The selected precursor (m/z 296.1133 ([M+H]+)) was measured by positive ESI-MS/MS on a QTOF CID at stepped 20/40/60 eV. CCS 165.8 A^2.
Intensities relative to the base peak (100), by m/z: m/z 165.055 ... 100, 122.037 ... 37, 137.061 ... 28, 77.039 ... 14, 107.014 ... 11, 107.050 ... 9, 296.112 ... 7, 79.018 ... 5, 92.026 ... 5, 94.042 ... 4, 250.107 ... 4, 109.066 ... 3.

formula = C14H17NO6
fragments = 165.055 C9H9O3+, 137.061 C8H9O2+, 122.037 C7H6O2+
smiles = COc1cc(OC)cc(C(=O)N2CCOC(C(=O)O)C2)c1
